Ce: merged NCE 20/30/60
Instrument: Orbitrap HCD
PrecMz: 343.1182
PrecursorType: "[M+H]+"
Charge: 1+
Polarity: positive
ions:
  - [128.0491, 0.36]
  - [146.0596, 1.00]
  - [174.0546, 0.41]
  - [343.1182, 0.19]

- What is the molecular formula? C20H14N4O2
- Groups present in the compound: benzene ring, pyridine
- Inferred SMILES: c1cc2ccccc2c(-c2nc(-c3ccc4oc(CC)nc4c3)no2)n1
